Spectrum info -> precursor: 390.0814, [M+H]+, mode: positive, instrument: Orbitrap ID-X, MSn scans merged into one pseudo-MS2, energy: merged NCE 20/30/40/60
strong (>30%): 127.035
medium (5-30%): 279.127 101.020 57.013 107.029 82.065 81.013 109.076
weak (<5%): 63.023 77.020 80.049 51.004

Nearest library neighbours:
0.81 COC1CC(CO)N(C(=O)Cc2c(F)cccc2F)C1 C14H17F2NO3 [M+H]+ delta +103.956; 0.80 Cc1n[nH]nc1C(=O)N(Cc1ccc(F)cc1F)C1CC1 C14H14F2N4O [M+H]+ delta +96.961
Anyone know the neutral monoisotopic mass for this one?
389.0743
Candidate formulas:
C12H22ClFN3O4PS (0.0 ppm), C14H19F4NO3S2 (-0.3 ppm), C19H14ClF2N3O2 (-0.4 ppm), C19H16FNO5S (+2.1 ppm), C11H20F5NO4S2 (-3.3 ppm); 87 CHNOPSFCl formulas within 5 ppm
Molecular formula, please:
C19H14ClF2N3O2
Give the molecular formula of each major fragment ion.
127.035 C7H5F2+, 107.029 C7H4F+, 82.065 C5H8N+, 80.049 C5H6N+
Unsaturation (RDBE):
13
What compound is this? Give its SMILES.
O=C1CC(c2nc(-c3ccccc3Cl)no2)CN1Cc1ccc(F)cc1F
